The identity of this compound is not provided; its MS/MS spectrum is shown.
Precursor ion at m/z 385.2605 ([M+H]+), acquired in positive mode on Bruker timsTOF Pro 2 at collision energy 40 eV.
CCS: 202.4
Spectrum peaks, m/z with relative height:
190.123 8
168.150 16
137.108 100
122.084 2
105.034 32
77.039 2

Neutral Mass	384.2525
Precursor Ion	C22H33N4O2+
Fragments	168.150 C9H18N3+; 137.108 C8H13N2+; 105.034 C7H5O+
Diagnostic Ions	105.034 = benzoyl; 77.039 = phenyl
Formula	C22H32N4O2
Rdbe	9
Groups	amide; benzene ring; pyrazole
Smiles	CCC(C)C(NC(=O)c1ccccc1)C(=O)N(C)Cc1cc(C(C)(C)C)[nH]n1
Name	N-[(5-tert-butyl-1H-pyrazol-3-yl)methyl]-N,3-dimethyl-2-(phenylformamido)pentanamide
